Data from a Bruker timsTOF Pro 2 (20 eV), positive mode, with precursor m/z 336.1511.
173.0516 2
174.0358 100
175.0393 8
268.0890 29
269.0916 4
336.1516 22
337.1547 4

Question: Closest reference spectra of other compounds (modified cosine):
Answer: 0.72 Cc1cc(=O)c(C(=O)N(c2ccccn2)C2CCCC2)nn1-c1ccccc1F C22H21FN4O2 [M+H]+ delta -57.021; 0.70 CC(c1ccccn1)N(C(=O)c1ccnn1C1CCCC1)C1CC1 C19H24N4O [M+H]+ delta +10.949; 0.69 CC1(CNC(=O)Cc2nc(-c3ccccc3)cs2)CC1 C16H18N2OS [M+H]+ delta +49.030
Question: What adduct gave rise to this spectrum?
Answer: [M+H]+
Question: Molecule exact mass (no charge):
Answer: 335.1434
Question: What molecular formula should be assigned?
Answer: C20H18FN3O
Question: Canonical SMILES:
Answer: O=C(c1cc(F)cc2cccnc12)N(c1ccccn1)C1CCCC1
Question: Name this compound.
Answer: N-cyclopentyl-6-fluoro-N-(pyridin-2-yl)quinoline-8-carboxamide
